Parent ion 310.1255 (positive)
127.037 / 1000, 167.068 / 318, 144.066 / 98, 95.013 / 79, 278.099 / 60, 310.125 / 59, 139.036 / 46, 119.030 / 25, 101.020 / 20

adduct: [M+H]+
neutral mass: 309.1176
formula: C16H17F2NO3
fragments: 278.099 C15H14F2NO2+; 167.068 C10H9F2+; 144.066 C6H10NO3+; 139.036 C8H5F2+
smiles: COC(=O)C1(C(=O)NCC2(c3c(F)cccc3F)CC2)CC1
instrument: Bruker timsTOF Pro 2
collision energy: 20/40/60 eV combined
ccs: 165.9
